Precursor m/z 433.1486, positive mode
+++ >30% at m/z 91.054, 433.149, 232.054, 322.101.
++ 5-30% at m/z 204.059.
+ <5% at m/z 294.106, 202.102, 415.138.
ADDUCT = [M+H]+
FORMULA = C24H21FN4OS
FRAGMENTS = 322.101 C18H16N3OS+, 294.106 C17H16N3S+, 232.054 C11H10N3OS+, 204.059 C10H10N3S+, 91.054 C7H7+
DIAGNOSTIC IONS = 91.054 = benzyl/tropylium
RDBE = 16
SMILES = O=C(CSc1nnc(Cc2ccccc2)n1Cc1ccccc1)Nc1ccc(F)cc1
INSTRUMENT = Orbitrap ID-X
COLLISION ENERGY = NCE 20%
